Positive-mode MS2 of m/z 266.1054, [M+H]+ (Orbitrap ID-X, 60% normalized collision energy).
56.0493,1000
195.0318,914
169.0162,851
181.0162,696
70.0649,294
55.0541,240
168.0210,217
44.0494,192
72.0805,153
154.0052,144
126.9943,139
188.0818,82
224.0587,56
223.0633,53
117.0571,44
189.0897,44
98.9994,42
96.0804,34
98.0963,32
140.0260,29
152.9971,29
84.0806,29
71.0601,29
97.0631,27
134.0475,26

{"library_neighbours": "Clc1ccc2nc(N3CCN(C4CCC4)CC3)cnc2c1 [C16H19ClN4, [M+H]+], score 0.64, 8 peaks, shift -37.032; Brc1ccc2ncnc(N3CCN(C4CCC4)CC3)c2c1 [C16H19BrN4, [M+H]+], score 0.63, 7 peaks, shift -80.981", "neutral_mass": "265.0982", "candidate_formulas": "C13H16ClN3O (-0.3 ppm), C6H15F4N5S (-1.2 ppm), C11H12FN5O2 (+2.3 ppm), C9H17FN3O3P (-3.9 ppm), C10H17ClFN3O2 (-4.6 ppm); 10 CHNOPSFCl formulas within 5 ppm", "formula": "C13H16ClN3O", "fragments": "195.0318 C9H8ClN2O+; 181.0162 C8H6ClN2O+; 169.0162 C7H6ClN2O+; 72.0805 C4H10N+; 70.0649 C4H8N+; 56.0493 C3H6N+; 55.0541 C4H7+; 44.0494 C2H6N+", "smiles": "CC1CCN(c2nc3cc(Cl)ccc3o2)CCN1"}
